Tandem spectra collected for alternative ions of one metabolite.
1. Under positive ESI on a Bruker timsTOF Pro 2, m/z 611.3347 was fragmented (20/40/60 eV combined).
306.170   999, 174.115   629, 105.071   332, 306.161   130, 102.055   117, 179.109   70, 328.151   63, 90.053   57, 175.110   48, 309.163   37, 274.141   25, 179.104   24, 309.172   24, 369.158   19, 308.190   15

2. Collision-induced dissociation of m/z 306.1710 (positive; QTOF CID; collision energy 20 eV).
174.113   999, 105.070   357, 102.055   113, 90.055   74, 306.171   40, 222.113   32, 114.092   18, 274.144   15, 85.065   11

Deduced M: 305.1637 from 611.3347 as [2M+H]+, 305.1637 from 306.1710 as [M+H]+.
Q: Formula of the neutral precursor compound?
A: C17H23NO4
Q: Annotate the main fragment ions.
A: from the [M+H]+ precursor, 222.113 C12H16NO3+, 174.113 C8H16NO3+, 105.070 C8H9+, 102.055 C4H8NO2+, 90.055 C3H8NO2+
Q: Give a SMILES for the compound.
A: COC(=O)CN(C(=O)Cc1ccccc1C)C1CCOCC1
